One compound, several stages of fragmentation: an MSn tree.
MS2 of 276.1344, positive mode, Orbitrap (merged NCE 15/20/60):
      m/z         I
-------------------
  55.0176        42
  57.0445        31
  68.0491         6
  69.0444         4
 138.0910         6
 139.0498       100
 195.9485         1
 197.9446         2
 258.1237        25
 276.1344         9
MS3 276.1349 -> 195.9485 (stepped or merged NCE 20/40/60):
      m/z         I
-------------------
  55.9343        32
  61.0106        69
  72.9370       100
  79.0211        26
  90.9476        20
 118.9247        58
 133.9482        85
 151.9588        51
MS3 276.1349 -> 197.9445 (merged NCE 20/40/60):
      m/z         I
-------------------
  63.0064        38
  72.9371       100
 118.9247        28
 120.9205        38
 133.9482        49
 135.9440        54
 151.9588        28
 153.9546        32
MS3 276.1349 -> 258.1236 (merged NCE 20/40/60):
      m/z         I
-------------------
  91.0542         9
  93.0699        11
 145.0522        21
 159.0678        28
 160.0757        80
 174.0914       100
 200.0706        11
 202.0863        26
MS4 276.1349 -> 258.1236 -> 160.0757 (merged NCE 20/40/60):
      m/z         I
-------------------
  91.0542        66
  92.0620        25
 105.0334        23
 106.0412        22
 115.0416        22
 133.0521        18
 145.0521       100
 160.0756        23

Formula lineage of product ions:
C14H18N3O3+ -(H2O)-> C14H16N3O2+ -(C4H6N2O)-> C10H10NO+
{"adduct": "[M+H]+", "formula": "C14H17N3O3", "smiles": "C(=O)(CCc1nc(C)no1)Nc1cc(CC)ccc1O"}
